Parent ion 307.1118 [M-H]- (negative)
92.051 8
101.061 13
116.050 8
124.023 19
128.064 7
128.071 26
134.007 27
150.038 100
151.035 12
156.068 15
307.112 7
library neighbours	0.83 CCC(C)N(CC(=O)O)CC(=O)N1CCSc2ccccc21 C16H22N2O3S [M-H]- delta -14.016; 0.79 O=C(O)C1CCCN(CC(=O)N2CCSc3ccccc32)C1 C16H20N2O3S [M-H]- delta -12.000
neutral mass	308.1195
formula	C15H20N2O3S
smiles	CCCC(NCC(=O)N1CCSc2ccccc21)C(=O)O
instrument	Bruker timsTOF Pro 2
collision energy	stepped 20/40/60 eV
ccs	253.2
